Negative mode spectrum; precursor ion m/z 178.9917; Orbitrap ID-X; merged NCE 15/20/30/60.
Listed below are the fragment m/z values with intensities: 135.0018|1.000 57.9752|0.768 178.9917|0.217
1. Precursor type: [M-H]-
2. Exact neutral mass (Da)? 179.9993
3. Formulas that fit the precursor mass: C6H6ClFO3 (+0.1 ppm), C7H4N2O2S (-2.1 ppm), C7HF5 (-4.8 ppm); 5 CHNOPSFCl formulas within 5 ppm
4. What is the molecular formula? C7H4N2O2S
5. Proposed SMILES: O=C(O)c1ccnc2ncsc12
